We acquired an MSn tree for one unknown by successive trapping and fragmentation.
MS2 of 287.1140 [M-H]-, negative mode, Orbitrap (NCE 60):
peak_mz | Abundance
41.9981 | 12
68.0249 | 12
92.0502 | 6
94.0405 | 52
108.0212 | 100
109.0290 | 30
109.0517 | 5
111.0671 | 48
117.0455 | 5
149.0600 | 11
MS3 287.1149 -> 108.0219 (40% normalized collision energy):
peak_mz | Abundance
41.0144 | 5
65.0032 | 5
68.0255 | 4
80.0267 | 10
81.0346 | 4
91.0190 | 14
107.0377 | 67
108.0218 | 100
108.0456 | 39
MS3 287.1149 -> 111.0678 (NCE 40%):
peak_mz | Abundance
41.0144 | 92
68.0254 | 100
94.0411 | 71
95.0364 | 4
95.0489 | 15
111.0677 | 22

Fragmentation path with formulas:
C14H15N4O3- -(C8H11N4O)-> C6H4O2-
C14H15N4O3- -(C10H8O3)-> C4H7N4-
Question: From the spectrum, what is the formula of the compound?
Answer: C14H16N4O3
Question: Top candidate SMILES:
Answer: CC(NC(=O)C1Oc2ccccc2OC1C)c1ncn[nH]1
